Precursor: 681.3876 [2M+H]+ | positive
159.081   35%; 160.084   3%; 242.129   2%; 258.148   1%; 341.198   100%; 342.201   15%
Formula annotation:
C19H24N4O2
Report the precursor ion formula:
C38H49N8O4+
Suggested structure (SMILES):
COC1CC(c2nncn2C)N(C(=O)c2ccc3c(c2)CCCC3)C1
Which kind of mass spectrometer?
Bruker timsTOF Pro 2
Collision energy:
stepped 20/40/60 eV
Collision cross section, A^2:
253.7
